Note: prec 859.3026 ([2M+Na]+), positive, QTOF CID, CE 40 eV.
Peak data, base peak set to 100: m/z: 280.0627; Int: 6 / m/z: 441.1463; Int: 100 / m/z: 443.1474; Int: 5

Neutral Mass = 418.1562
Formula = C21H26N2O5S
